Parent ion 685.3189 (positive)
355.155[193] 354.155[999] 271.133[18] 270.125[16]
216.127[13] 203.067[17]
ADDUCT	[2M+Na]+
FORMULA	C16H21N5O3
INSTRUMENT	Bruker timsTOF Pro 2
COLLISION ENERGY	60 eV
CCS	255.9
